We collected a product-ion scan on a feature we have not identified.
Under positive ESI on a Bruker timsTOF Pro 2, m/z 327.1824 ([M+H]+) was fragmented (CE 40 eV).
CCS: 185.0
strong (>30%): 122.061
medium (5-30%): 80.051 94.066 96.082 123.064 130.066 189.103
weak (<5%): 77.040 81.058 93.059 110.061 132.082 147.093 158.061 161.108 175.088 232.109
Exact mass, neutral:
326.1743
Peak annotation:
189.103 C11H13N2O+; 130.066 C9H8N+; 122.061 C7H8NO+; 110.061 C6H8NO+; 96.082 C6H10N+; 94.066 C6H8N+; 81.058 C5H7N+; 80.051 C5H6N+
Fragment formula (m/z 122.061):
C7H8NO+
Q: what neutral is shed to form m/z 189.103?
C7H10N2O
Give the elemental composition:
C18H22N4O2
Rings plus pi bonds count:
10
Enter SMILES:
Cc1ccn(C)c1C(=O)NCC1CC(=O)N(C)C1c1ccncc1
